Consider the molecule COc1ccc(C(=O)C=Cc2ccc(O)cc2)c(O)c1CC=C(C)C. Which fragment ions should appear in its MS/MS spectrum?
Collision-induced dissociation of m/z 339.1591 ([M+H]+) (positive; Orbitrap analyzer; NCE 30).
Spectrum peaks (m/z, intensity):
Big peaks (30-100%): [163.0388, 181.0494]
Mid-size peaks (5-30%): [283.0967]
Small peaks (0-5%): [133.0283, 219.1016]
